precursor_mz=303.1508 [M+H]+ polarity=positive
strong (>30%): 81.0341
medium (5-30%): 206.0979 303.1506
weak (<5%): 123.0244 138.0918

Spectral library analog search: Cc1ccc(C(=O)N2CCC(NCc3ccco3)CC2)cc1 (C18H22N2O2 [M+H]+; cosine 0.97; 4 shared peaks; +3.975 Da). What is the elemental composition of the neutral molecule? C17H19FN2O2. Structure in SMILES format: O=C(c1ccccc1F)N1CCC(NCc2ccco2)CC1. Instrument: Bruker timsTOF Pro 2. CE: 20 eV. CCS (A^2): 167.5.
